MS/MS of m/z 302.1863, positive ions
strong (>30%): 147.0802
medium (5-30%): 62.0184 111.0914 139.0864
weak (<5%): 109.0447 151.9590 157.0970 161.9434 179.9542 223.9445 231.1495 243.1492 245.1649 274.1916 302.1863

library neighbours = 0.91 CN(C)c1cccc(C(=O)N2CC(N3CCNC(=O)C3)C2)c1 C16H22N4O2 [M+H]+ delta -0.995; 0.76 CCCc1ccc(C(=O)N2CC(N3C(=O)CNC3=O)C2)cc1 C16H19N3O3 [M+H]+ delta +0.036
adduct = [M+H]+
formula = C17H23N3O2
name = 4-[1-(4-Propylbenzoyl)azetidin-3-yl]piperazin-2-one
smiles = CCCc1ccc(C(=O)N2CC(N3CCNC(=O)C3)C2)cc1
instrument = Orbitrap ID-X
collision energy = 30% (normalized)
